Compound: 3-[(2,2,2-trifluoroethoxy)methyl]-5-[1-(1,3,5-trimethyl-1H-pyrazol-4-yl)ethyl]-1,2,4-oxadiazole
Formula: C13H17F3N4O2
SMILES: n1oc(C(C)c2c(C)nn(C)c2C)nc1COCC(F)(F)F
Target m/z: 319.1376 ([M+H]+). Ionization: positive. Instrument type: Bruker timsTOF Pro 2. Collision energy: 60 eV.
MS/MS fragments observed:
| m/z | rel. int. | ion |
|---|---|---|
| 77.0395 | 22 | C3H6FO+ |
| 79.0550 | 22 |  |
| 80.0503 | 101 |  |
| 81.0580 | 104 |  |
| 82.0659 | 69 |  |
| 94.0656 | 55 | C6H8N+ |
| 95.0610 | 23 |  |
| 96.0813 | 53 |  |
| 107.0610 | 33 |  |
| 108.0811 | 21 | C7H10N+ |
| 109.0776 | 61 |  |
| 111.0922 | 30 | C6H11N2+ |
| 121.0766 | 84 |  |
| 122.0843 | 117 | C7H10N2+ |
| 137.1079 | 999 | C8H13N2+ |
Ion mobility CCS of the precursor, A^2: 167.7
